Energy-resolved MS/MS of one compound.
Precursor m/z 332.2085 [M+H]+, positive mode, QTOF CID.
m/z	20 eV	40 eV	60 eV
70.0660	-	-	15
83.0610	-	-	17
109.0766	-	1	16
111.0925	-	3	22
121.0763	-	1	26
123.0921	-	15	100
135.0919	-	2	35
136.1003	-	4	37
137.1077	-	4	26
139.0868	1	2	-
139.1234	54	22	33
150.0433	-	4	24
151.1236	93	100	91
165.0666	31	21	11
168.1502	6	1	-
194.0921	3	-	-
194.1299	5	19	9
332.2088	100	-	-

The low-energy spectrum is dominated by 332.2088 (C17H26N5O2+), the high-energy spectrum by 123.0921 (C7H11N2+).
1. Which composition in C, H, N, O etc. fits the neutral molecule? C17H25N5O2
2. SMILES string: c1(CC)nn(C)c(CC)c1CNC(=O)Nc1ccc(OC)nc1C
